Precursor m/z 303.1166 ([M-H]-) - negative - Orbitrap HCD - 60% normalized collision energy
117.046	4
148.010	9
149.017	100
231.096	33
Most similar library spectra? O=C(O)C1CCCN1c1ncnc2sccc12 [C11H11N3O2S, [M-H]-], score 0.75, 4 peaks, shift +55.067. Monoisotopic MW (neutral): 304.1245. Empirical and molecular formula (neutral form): C16H20N2O2S. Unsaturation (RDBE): 8. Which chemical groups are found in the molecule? carboxylic acid; thioether; benzene ring; imidazole. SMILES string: O=C(O)CCSc1nc2ccccc2n1C1CCCCC1.
